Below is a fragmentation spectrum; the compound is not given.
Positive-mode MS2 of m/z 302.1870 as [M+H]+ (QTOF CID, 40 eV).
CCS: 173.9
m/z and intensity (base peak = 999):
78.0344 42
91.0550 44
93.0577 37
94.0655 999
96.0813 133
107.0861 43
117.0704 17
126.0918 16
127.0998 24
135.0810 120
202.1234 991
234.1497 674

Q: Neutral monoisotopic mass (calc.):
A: 301.1790
Q: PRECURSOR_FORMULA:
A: C17H24N3O2+
Q: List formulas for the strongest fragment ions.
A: 234.1497 C14H20NO2+; 202.1234 C13H16NO+; 94.0655 C6H8N+
Q: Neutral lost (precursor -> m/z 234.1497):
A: C3H4N2
Q: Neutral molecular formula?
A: C17H23N3O2
Q: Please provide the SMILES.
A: COC1CC(c2ncc[nH]2)N(CCOc2cccc(C)c2)C1
